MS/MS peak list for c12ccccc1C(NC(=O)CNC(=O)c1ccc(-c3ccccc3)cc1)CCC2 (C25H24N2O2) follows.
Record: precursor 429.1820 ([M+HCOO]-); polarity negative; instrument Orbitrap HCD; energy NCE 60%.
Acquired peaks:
peak	m/z	I(rel)	annotation
1	253.097	23	C15H13N2O2-
2	236.071	15	C15H10NO2-
3	235.087	3	C15H11N2O-
4	229.098	5	C13H13N2O2-
5	210.092	19	C14H12NO-
6	208.076	9	C14H10NO-
7	197.060	5
8	192.081	22	C14H10N-
9	183.081	3	C13H11O-
10	99.020	30	C3H3N2O2-
11	98.012	8	C3H2N2O2-
12	91.055	8	C7H7-
13	71.025	9	C2H3N2O-
14	44.998	100
15	41.998	43	CNO-
